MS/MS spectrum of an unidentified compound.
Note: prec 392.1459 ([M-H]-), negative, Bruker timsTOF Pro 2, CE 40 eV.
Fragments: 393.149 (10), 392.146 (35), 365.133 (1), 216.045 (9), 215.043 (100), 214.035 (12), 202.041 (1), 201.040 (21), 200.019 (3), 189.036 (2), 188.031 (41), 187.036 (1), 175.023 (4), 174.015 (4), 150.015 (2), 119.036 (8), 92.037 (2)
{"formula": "C17H18F3N7O", "smiles": "Cc1cc(NCc2ccnc(N3CCOCC3)c2)n2nc(C(F)(F)F)nc2n1"}
